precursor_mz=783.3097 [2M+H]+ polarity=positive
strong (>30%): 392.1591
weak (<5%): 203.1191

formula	C20H20F3N3O2
precursor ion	C40H41F6N6O4+
smiles	CC(Nc1ccc(N2CCCC2=O)cc1)C(=O)Nc1ccccc1C(F)(F)F
instrument	Bruker timsTOF Pro 2
collision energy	20 eV
ccs	263.9
